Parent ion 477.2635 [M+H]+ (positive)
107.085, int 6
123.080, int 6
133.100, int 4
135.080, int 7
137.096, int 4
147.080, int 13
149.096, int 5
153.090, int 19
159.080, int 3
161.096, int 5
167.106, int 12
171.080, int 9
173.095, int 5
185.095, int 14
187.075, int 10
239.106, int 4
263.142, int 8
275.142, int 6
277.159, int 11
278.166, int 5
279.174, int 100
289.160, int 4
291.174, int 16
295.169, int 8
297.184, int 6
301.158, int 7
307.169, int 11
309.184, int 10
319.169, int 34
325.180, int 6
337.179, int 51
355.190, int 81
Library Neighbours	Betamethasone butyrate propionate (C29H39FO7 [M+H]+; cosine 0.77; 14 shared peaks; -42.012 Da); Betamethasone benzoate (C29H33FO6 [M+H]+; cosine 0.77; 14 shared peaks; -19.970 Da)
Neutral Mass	476.2574
Formula	C27H37FO6
Fragments	355.190 C22H27O4+, 337.179 C22H25O3+, 319.169 C22H23O2+, 307.169 C21H23O2+, 185.095 C13H13O+, 167.106 C10H15O2+, 153.090 C9H13O2+, 147.080 C10H11O+
Groups	ester, ketone, alcohol, steroid-type tetracycle
Name	Betamethasone valerate
Smiles	CCCCC(=O)OC1(C(=O)CO)C(C)CC2C3CCC4=CC(=O)C=CC4(C)C3(F)C(O)CC21C
Instrument	Orbitrap ID-X
Collision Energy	NCE 15%
